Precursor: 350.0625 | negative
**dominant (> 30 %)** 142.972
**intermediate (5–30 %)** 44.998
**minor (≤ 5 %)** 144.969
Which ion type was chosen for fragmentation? [M+HCOO]-
Monoisotopic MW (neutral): 305.0641
Formula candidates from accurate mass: C16H16ClNOS (+0.6 ppm), C8H20ClN3O3S2 (+2.7 ppm), C19H9F2NO (-3.0 ppm); 28 CHNOPSFCl formulas within 5 ppm
Deduce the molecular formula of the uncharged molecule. C16H16ClNOS
Structure, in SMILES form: Cc1ccc(NC(=O)CCSc2ccc(Cl)cc2)cc1
Instrument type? Orbitrap ID-X
CE: 60% (normalized)
